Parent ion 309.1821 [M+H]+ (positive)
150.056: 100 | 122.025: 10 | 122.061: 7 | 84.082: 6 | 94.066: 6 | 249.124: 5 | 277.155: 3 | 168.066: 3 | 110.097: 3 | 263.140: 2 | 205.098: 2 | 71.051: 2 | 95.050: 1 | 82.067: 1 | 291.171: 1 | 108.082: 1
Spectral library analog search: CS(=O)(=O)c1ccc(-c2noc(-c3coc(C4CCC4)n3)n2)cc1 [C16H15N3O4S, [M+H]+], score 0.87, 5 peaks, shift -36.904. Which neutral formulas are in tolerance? C19H23F3 (-1.2 ppm), C16H24N2O4 (+3.9 ppm), C11H25ClN6O2 (+6.7 ppm); 23 CHNOPSFCl formulas within 10 ppm. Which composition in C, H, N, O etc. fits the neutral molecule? C16H24N2O4. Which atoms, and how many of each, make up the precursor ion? C16H25N2O4+. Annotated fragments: 150.056 C8H8NO2+; 122.061 C7H8NO+; 122.025 C6H4NO2+. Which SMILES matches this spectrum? COCC1CN(C(=O)c2coc(C3CCC3)n2)CC(C)(C)O1. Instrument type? Bruker timsTOF Pro 2. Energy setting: 40 eV. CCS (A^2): 176.4.
